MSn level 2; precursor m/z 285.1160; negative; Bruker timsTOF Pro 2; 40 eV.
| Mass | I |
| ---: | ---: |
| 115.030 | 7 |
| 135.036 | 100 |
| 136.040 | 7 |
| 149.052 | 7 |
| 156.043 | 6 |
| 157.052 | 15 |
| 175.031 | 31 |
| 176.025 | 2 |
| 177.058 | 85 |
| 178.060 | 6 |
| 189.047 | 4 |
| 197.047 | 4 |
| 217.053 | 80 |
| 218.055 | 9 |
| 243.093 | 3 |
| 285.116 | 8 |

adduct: [M-H]-
formula: C15H15FN4O
smiles: O=C(CC1C=CCC1)Nc1ccc(-n2cncn2)c(F)c1
